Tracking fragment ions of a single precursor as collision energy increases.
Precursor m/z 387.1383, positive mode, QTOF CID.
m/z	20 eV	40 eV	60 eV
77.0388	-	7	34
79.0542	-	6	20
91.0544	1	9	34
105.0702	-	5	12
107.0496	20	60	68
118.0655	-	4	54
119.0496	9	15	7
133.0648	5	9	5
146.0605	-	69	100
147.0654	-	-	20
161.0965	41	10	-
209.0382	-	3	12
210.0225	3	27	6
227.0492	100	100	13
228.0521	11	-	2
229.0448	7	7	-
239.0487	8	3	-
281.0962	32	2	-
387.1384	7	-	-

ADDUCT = [M+H]+
FRAGMENTS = 210.0225 C9H8NO3S+; 209.0382 C9H9N2O2S+; 161.0965 C11H13O+; 146.0605 C9H8NO+; 119.0496 C8H7O+; 118.0655 C8H8N+; 107.0496 C7H7O+; 105.0702 C8H9+
FORMULA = C20H22N2O4S
SMILES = O=C1NCCc2ccc(S(=O)(=O)NCc3ccccc3OCC3CC3)cc21
NAME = N-{[2-(cyclopropylmethoxy)phenyl]methyl}-1-oxo-1,2,3,4-tetrahydroisoquinoline-7-sulfonamide
